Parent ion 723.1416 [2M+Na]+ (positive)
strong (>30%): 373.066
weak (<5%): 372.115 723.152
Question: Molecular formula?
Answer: C16H18N2O3S2
Question: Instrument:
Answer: Bruker timsTOF Pro 2
Question: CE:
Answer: 20 eV
Question: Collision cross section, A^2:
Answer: 258.3
